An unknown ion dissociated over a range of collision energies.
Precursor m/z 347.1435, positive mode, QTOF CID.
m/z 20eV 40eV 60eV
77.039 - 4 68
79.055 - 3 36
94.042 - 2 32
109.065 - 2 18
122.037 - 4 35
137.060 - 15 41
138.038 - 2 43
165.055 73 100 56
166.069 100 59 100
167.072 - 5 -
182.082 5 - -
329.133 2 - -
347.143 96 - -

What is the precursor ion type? [M+H]+
Assigned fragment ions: 166.069 C9H12NS+, 165.055 C9H9O3+, 138.038 C7H8NS+, 137.060 C8H9O2+, 122.037 C7H6O2+, 109.065 C7H9O+, 94.042 C6H6O+, 79.055 C6H7+
Top-ranked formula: C18H22N2O3S
Enter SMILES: COc1ccc(C(=O)NCCc2nc3c(s2)CCCC3)cc1OC
